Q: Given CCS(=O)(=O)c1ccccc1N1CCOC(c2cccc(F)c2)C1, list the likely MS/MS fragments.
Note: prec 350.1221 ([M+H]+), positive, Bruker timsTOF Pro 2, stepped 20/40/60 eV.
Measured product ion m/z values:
• x: 350.123 | h: 100.0 | label: C18H21FNO3S+
• x: 212.078 | h: 79.9
• x: 124.022 | h: 19.4
• x: 109.046 | h: 19.2 | label: C7H6F+
• x: 213.089 | h: 16.2
• x: 306.097 | h: 12.9 | label: C16H17FNO2S+
• x: 242.044 | h: 12.5 | label: C14H9FNS+
• x: 305.089 | h: 8.2 | label: C16H16FNO2S+
• x: 211.080 | h: 7.9
• x: 140.017 | h: 6.5
• x: 243.052 | h: 6.5
• x: 118.066 | h: 6.5
• x: 241.037 | h: 5.7
• x: 166.033 | h: 5.6
• x: 119.073 | h: 4.9 | label: C8H9N+
• x: 125.010 | h: 4.7
• x: 136.024 | h: 3.8
• x: 80.050 | h: 3.5
• x: 104.050 | h: 3.3
CCS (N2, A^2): 179.2
